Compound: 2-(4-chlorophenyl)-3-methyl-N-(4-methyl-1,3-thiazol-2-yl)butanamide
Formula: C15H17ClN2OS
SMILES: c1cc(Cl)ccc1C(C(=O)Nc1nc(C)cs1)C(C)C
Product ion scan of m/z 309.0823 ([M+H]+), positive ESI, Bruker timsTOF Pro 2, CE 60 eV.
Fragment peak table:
    125.016	100
    115.033	39
    103.055	6
    89.039	11
    88.022	8
    73.011	9
